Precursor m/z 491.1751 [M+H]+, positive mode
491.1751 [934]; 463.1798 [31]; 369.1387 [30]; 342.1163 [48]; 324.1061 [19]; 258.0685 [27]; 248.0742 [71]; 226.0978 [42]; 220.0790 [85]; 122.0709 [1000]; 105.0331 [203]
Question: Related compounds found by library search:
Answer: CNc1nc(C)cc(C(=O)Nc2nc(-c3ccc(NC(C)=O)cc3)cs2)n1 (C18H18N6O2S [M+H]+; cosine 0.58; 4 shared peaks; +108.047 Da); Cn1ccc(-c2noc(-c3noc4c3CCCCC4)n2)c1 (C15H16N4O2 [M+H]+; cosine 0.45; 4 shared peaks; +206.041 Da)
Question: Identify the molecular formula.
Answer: C26H26N4O4S
Question: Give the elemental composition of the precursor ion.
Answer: C26H27N4O4S+
Question: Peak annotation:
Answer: 463.1798 C25H27N4O3S+, 369.1387 C19H21N4O2S+, 342.1163 C19H20NO3S+, 248.0742 C13H14NO2S+, 220.0790 C12H14NOS+, 122.0709 C6H8N3+, 105.0331 C7H5O+
Question: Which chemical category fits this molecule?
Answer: Benzene and substituted derivatives / Benzoic acids and derivatives
Question: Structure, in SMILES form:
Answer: CC(=C(CCOC(=O)c1ccccc1)SC(=O)c1ccccc1)N(C=O)Cc1cnc(C)nc1N
Question: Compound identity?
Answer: Bentiamine
Question: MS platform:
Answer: Orbitrap ID-X
Question: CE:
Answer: 20% (normalized)
